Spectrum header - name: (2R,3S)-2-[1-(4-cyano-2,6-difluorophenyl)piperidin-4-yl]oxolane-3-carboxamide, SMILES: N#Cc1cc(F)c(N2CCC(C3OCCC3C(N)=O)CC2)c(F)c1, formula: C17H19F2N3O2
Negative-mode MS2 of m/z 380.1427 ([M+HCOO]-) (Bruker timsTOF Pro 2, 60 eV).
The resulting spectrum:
          mz        int %        label
--------------------------------------
     85.0285            5      C4H5O2-
    114.0349            4
    133.0371            7
    138.0168            7     C7H2F2N-
    150.0485            3
    153.0265          100    C7H3F2N2-
    160.0326            5
    168.0365            2
